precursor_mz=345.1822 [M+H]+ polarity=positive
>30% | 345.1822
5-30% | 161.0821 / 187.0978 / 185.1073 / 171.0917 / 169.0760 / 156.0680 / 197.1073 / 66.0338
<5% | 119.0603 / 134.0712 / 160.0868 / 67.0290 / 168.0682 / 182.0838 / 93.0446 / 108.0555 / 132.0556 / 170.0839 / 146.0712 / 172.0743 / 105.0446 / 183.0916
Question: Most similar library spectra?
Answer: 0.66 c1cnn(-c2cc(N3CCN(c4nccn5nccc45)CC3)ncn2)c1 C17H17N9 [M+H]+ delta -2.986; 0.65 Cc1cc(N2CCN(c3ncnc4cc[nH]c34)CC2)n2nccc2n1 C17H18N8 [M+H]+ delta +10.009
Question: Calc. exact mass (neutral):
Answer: 344.1749
Question: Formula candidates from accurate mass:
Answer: C20H20N6 (-0.1 ppm), C17H29FN2S2 (-2.0 ppm), C11H26ClFN6O3 (+3.0 ppm), C19H24N2O4 (+3.8 ppm); 28 CHNOPSFCl formulas within 5 ppm
Question: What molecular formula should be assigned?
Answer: C20H20N6
Question: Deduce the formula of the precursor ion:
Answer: C20H21N6+
Question: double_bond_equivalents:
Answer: 14
Question: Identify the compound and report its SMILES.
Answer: Cc1cc(N2CC(n3c(C4CC4)nc4ccccc43)C2)n2nccc2n1
Question: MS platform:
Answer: Orbitrap ID-X, MSn scans merged into one pseudo-MS2
Question: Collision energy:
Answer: stepped or merged NCE 20/40/45/60
